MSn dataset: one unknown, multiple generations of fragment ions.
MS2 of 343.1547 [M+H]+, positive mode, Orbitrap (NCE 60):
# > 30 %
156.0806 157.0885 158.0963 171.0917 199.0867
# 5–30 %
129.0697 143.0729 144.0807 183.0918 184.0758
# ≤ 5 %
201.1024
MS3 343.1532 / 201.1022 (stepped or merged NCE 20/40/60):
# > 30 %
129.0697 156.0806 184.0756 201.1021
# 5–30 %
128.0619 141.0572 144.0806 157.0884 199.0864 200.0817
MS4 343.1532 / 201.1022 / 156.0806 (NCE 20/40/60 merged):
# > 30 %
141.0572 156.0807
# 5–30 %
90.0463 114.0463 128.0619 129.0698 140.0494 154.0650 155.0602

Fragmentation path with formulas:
C21H19N4O+, minus C9H6N2 gives C12H13N2O+, minus CH3NO gives C11H10N+
{"formula": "C21H18N4O", "smiles": "Cc1ccc2nc(C)c(C(=O)NN=Cc3c[nH]c4ccccc34)cc2c1"}
